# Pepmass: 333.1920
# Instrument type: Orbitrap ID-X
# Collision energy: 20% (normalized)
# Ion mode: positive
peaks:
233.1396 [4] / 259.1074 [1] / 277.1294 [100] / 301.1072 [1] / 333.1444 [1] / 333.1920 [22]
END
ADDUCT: [M+H]+
NEUTRAL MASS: 332.1848
CANDIDATE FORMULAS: C15H26F2N4S (+0.3 ppm), C17H24N4O3 (-0.4 ppm), C12H25ClN8O (+2.2 ppm), C11H25N8O2P (+2.8 ppm), C10H21FN10O2 (+4.3 ppm); 15 CHNOPSFCl formulas within 5 ppm
FORMULA: C17H24N4O3
FRAGMENTS: 277.1294 C13H17N4O3+, 233.1396 C12H17N4O+
GROUPS: ketone; carbamate; piperazine; pyrimidine
SMILES: c12c(ncnc1N1CCN(C(=O)OC(C)(C)C)CC1)C(=O)CC2C
